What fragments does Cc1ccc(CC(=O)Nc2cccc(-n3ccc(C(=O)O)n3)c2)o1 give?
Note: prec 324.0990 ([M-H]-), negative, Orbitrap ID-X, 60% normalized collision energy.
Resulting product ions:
MZ,Relative intensity
50.0031,46
67.0296,35
93.0340,23
107.0609,18
133.0401,100
157.0399,22
158.0715,21
184.0507,50
